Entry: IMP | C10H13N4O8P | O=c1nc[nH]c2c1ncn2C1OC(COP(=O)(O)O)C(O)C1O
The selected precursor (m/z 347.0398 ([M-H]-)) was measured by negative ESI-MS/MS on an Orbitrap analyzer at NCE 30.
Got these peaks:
78.959 ... 100
96.969 ... 54
135.031 ... 18
150.980 ... 11
211.000 ... 8
347.038 ... 13
